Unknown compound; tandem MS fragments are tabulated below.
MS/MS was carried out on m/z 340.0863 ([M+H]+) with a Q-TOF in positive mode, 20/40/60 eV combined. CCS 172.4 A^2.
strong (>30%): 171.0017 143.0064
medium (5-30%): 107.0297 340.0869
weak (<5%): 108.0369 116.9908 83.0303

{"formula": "C15H15ClFN3O3", "smiles": "Cc1cc(C(=O)N2CCCC3(C2)NC(=O)NC3=O)c(Cl)cc1F"}
